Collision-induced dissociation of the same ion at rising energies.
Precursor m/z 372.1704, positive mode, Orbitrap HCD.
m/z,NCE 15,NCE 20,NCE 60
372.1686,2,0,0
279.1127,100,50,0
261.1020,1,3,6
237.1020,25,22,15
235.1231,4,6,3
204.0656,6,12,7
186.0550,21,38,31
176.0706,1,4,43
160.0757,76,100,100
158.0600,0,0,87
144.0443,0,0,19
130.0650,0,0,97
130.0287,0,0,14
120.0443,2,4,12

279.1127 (C17H15N2O2+) dominates at low energy and 160.0757 (C10H10NO+) at high energy.
adduct	[M+H]+
formula	C23H21N3O2
name	2-(2-Methyl-4-oxo-3-phenyl-1,2,3,4-tetrahydro-2-quinazolinyl)-N-phenylacetamide
smiles	CC1(CC(=O)Nc2ccccc2)Nc2ccccc2C(=O)N1c1ccccc1
